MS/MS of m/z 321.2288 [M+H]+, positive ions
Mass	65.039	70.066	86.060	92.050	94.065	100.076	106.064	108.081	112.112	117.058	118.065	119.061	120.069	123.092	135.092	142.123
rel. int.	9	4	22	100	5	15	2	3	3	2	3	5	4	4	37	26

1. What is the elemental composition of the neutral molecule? C17H28N4O2
2. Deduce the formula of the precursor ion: C17H29N4O2+
3. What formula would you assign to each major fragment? 142.123 C8H16NO+, 135.092 C8H11N2+, 119.061 C7H7N2+, 100.076 C5H10NO+, 94.065 C6H8N+, 92.050 C6H6N+, 86.060 C4H8NO+, 65.039 C5H5+
4. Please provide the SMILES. CCCCN1CCOCC1C(=O)NCc1cccnc1N(C)C
5. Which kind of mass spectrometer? Bruker timsTOF Pro 2
6. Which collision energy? 60 eV
7. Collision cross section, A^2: 178.1
